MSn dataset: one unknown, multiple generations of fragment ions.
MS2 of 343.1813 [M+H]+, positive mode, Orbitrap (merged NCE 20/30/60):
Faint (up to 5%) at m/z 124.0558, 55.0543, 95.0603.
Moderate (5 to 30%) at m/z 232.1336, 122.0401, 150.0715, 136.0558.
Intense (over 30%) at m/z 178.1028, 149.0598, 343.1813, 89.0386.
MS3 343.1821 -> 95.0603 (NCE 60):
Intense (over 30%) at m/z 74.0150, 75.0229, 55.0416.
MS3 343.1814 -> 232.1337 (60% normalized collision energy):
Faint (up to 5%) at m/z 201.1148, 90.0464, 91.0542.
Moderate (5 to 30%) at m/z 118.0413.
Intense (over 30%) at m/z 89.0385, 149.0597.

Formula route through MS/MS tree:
C20H24FN2O2+ -(C15H17FO2)-> C5H7N2+
C20H24FN2O2+ -(C6H6FN)-> C14H18NO2+
1. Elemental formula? C20H23FN2O2
2. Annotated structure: COCc1ccc(C(=O)NC2CCCN(c3ccccc3F)C2)cc1
